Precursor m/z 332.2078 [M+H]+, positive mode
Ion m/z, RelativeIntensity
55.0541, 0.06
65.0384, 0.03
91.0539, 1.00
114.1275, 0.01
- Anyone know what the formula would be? C17H25N5O2
- Calculated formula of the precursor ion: C17H26N5O2+
- Notable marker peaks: 91.0539 = benzyl/tropylium
- Write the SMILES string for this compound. c1(NC(=O)NCC(CC)(CC)CO)ncn(Cc2ccccc2)n1
- Instrument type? Orbitrap ID-X
- CE: NCE 60
